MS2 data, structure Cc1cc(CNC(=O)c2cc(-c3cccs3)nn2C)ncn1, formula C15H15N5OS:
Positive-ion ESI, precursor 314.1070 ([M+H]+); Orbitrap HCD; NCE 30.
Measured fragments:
191.0271	100	C9H7N2OS+
296.0962	22	C15H14N5S+
314.1067	13	C15H16N5OS+
123.0789	6	C6H9N3+
150.0660	5	C7H8N3O+
165.0479	4	C8H9N2S+
163.0323	2	C8H7N2S+
269.0855	2
